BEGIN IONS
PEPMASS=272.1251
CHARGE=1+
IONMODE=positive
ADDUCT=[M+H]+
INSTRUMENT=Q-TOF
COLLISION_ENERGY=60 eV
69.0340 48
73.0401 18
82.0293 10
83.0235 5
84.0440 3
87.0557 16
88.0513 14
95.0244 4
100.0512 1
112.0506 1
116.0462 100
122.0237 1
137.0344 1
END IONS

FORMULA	C11H17N3O5
SMILES	CCOC1COCC1NC(=O)Cn1nc(C)oc1=O
